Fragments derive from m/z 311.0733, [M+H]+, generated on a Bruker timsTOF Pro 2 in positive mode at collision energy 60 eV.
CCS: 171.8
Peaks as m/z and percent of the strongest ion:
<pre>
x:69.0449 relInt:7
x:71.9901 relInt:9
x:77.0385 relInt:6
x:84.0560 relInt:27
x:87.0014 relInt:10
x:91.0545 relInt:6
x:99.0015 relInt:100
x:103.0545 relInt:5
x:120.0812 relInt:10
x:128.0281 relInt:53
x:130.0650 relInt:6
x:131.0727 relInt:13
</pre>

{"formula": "C13H15ClN4OS", "smiles": "Cc1cc(C)c(NC(=O)CSc2nnc(C)[nH]2)c(Cl)c1"}
